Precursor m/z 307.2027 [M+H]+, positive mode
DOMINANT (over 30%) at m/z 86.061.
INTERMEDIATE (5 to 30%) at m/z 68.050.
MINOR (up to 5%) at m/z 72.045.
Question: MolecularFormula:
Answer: C17H26N2O3
Question: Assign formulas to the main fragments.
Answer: 86.061 C4H8NO+; 68.050 C4H6N+
Question: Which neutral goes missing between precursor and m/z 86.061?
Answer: C13H19NO2
Question: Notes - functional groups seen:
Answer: amide, alcohol, secondary amine, benzene ring, pyrrolidine
Question: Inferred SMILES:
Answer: O=C(NCCOc1ccc(C(C)(C)C)cc1)C1CC(O)CN1
Question: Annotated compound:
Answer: N-[2-(4-tert-butylphenoxy)ethyl]-4-hydroxypyrrolidine-2-carboxamide
Question: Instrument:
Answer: Bruker timsTOF Pro 2
Question: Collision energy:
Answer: 60 eV
